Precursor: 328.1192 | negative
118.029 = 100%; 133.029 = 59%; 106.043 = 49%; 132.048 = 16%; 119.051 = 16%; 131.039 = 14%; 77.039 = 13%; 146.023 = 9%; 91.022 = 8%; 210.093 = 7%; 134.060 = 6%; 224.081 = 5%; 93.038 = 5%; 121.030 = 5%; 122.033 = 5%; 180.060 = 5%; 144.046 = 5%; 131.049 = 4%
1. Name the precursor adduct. [M-H]-
2. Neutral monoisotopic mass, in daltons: 329.1263
3. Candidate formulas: C18H19NO5 (+0.5 ppm), C11H24NO8P (+7.7 ppm), C14H15N7O3 (+8.6 ppm), C10H20FN3O8 (+9.2 ppm); 48 CHNOPSFCl formulas within 10 ppm
4. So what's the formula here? C18H19NO5
5. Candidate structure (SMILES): COC(=O)C(c1cccc(O)c1)N(C)Cc1cccc2c1OCO2
6. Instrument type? Bruker timsTOF Pro 2
7. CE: 60 eV
8. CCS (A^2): 179.5
